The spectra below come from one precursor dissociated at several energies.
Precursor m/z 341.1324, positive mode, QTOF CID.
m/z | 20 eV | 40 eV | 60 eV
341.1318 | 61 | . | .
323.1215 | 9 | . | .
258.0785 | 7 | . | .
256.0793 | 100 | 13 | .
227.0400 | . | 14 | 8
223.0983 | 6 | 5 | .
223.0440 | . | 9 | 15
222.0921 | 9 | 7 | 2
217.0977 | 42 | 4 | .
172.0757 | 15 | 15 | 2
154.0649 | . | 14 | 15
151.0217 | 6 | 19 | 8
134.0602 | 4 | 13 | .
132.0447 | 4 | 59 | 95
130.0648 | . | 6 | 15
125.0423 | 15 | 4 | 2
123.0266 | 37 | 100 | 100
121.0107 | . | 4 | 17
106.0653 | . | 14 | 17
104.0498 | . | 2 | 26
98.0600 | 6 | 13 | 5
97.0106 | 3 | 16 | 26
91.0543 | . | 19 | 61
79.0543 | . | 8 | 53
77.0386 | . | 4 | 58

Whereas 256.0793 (C15H14NOS+) is the most intense fragment under gentle conditions, 123.0266 (C7H7S+) prevails under harsh ones.
ADDUCT	[M+H]+
FRAGMENTS	256.0793 C15H14NOS+; 227.0400 C13H9NOS+; 223.0440 C14H9NS+; 217.0977 C12H13N2O2+; 172.0757 C11H10NO+; 154.0649 C11H8N+; 151.0217 C8H7OS+; 134.0602 C8H8NO+
FORMULA	C19H20N2O2S
SMILES	O=C(Nc1cccc(CN2CCCC2=O)c1)c1sccc1C1CC1
